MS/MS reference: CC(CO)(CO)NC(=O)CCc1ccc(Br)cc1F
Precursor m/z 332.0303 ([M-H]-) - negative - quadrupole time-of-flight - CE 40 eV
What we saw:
- 78.919; 100 [Br-]
- 224.956; 28
- 223.971; 26 [C9H7BrNO-]
- 221.994; 2
CCS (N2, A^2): 167.7
